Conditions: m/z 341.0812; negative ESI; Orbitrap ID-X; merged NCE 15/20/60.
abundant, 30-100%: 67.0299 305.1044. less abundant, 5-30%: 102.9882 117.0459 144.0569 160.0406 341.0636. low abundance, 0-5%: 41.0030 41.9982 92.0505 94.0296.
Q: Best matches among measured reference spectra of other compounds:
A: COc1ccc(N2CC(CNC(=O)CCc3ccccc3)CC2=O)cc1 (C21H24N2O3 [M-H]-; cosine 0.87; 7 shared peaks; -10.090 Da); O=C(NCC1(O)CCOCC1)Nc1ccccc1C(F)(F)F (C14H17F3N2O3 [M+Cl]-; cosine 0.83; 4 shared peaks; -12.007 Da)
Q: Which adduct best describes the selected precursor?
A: [M+Cl]-
Q: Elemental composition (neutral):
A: C17H14N4O2
Q: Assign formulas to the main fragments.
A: 305.1044 C17H13N4O2-; 144.0569 C8H6N3-; 67.0299 C3H3N2-
Q: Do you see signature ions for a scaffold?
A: 41.9982 = cyanate
Q: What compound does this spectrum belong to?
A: N-(3-acetylphenyl)-6-(1H-pyrazol-1-yl)nicotinamide
Q: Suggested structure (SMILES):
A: CC(=O)c1cccc(NC(=O)c2ccc(-n3cccn3)nc2)c1
